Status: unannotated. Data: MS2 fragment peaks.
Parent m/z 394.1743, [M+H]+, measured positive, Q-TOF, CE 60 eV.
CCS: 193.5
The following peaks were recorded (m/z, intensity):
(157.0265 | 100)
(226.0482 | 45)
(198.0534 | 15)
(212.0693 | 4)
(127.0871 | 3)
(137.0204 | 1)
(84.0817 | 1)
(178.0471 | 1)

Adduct [M+H]+ -> M = 394.1743 - 1.0073 = 393.1670 Da
Of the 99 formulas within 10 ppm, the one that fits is C20H22F3N3O2 (+1.6 ppm, RDBE 10).
Fragment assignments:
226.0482 C11H7F3NO+, loss of C9H16N2O
198.0534 C10H7F3N+, loss of C10H16N2O2
127.0871 C6H11N2O+, loss of C14H12F3NO
For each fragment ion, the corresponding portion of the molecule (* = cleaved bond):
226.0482 *C(=O)c1cc2cc(C(F)(F)F)ccc2n1C
198.0534 *c1cc2cc(C(F)(F)F)ccc2n1C
Conclusion: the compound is Cn1c(C(=O)N2CCC(NC(=O)C3CC3)CC2)cc2cc(C(F)(F)F)ccc21, formula C20H22F3N3O2.
